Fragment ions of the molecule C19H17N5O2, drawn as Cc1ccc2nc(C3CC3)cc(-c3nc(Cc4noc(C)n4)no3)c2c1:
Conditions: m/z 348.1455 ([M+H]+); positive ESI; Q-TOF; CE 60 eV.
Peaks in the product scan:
142.066:132 154.066:117 167.074:992 168.081:720 181.085:178 182.098:833 183.105:999 209.108:114
CCS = 189.5
